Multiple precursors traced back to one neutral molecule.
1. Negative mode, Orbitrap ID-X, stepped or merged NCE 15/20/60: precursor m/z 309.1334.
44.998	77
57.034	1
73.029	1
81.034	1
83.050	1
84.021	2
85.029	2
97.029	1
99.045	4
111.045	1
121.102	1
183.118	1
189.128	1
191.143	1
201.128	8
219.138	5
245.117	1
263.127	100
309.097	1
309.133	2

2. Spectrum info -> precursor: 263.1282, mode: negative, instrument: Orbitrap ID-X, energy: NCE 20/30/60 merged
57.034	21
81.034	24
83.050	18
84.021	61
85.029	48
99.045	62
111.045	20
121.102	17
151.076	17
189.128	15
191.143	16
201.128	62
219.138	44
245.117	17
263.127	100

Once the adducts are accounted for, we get 264.1352 from 309.1334 as [M+HCOO]-, 264.1355 from 263.1282 as [M-H]-.
Formula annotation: C15H20O4
For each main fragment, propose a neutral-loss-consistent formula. from the [M-H]- precursor, 245.117 C15H17O3-; 219.138 C14H19O2-; 201.128 C14H17O-; 191.143 C13H19O-; 57.034 C3H5O-
Chemical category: Terpene lactones
Canonical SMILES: C12C(=C)C(=O)OC1C=C(C)CCC=C(CO)CC2O
Name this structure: (6Z,10E)-4-hydroxy-6-(hydroxymethyl)-10-methyl-3-methylidene-3a,4,5,8,9,11a-hexahydrocyclodeca[b]furan-2-one
